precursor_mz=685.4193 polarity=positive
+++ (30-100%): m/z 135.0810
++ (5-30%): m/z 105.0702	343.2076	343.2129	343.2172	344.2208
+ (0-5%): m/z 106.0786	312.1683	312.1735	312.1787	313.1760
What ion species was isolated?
[2M+H]+
Chemical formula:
C19H26N4O2
Annotate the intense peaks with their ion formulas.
343.2129 C19H27N4O2+; 135.0810 C9H11O+; 105.0702 C8H9+
What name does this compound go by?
rac-(5R,6R)-5-{[(2-methoxy-5-methylphenyl)methyl]amino}-1-methyl-6-(1-methyl-1H-pyrazol-5-yl)piperidin-2-one
Please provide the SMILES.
COc1ccc(C)cc1CNC1CCC(=O)N(C)C1c1ccnn1C
MS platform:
Bruker timsTOF Pro 2
Which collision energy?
40 eV
CCS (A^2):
265.7
